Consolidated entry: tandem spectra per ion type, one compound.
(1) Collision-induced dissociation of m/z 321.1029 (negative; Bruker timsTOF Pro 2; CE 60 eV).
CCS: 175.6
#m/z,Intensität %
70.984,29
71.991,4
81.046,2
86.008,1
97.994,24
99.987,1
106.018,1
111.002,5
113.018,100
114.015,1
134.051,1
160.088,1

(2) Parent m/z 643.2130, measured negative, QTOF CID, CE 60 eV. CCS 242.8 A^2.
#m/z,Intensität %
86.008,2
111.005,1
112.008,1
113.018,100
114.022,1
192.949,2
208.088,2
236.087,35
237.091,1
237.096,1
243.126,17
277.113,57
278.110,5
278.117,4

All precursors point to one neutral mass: 322.1102 from 321.1029 as [M-H]-, 322.1101 from 643.2130 as [2M-H]-.
formula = C14H18N4O3S
fragments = from the [2M-H]- precursor, 277.113 C13H17N4OS-; 113.018 C4H5N2S-
smiles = Cc1nn(C)c(C)c1C(C)C(=O)NCc1nc(C(=O)O)cs1
